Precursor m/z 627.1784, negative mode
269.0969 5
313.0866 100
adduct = [2M-H]-
formula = C13H18N2O5S
fragments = 313.0866 C13H17N2O5S-
instrument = Bruker timsTOF Pro 2
collision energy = 20 eV
ccs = 233.7
